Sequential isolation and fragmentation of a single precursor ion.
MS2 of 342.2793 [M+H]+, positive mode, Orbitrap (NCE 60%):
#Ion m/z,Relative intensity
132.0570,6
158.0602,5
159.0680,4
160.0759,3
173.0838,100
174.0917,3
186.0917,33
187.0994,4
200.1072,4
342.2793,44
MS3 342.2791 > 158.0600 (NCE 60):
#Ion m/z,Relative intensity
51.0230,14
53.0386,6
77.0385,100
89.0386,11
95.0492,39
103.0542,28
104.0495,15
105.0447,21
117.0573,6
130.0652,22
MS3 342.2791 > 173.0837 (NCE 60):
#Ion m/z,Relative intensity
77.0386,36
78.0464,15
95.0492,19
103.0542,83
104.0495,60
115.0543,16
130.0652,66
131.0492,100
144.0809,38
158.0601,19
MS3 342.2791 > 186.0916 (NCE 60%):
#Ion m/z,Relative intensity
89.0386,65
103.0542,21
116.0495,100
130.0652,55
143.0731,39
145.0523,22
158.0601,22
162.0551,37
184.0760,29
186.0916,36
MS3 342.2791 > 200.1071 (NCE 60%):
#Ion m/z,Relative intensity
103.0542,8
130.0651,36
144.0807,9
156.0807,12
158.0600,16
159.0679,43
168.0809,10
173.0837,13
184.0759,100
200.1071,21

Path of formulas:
C23H36NO+ -(C13H28)-> C10H8NO+
C23H36NO+ -(C12H25)-> C11H11NO+
C23H36NO+ -(C11H24)-> C12H12NO+
C23H36NO+ -(C10H22)-> C13H14NO+
What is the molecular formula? C23H35NO
In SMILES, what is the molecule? CCCCCCCCCCCCCc1cc(=O)c2ccccc2n1C
What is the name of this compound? Dihydroevocarpine
Organism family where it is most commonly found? Rutaceae
